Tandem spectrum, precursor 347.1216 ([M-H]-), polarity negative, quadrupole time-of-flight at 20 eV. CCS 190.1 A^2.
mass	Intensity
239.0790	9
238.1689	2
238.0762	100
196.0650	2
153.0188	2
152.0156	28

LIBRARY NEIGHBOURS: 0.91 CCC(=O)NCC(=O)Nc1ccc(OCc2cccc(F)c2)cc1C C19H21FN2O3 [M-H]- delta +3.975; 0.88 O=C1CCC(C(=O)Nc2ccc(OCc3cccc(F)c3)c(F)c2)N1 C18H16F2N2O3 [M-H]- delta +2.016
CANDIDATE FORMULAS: C18H18F2N2O3 (+0.9 ppm), C10H25FN4O4S2 (-3.6 ppm), C15H25ClN2O3S (+4.1 ppm), C21H17FN2O2 (+4.2 ppm); 84 CHNOPSFCl formulas within 10 ppm
FORMULA: C18H18F2N2O3
PRECURSOR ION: C18H17F2N2O3-
SMILES: CC(=O)N(C)CC(=O)Nc1ccc(OCc2cccc(F)c2)c(F)c1
NAME: N-{3-fluoro-4-[(3-fluorophenyl)methoxy]phenyl}-2-(N-methylacetamido)acetamide
